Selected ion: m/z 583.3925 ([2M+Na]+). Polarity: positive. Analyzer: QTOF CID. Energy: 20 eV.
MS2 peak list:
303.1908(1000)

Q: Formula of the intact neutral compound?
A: C13H24N6O
Q: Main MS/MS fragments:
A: 303.1908 C13H24N6NaO+
